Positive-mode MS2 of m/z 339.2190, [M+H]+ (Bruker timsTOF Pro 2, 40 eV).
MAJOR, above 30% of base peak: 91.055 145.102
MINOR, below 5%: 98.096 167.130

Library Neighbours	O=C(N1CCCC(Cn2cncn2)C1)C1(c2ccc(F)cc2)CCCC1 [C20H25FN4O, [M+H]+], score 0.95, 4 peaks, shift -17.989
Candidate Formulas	C17H35FOS2 (+1.1 ppm), C16H34O5S (-2.9 ppm), C20H26N4O (+3.1 ppm), C14H28F2N4O3 (-3.6 ppm), C15H32FN2O3P (-5.1 ppm); 23 CHNOPSFCl formulas within 10 ppm
Formula	C20H26N4O
Fragments	167.130 C8H15N4+, 145.102 C11H13+, 98.096 C6H12N+, 91.055 C7H7+
Smiles	O=C(N1CCCC(Cn2cncn2)C1)C1(c2ccccc2)CCCC1
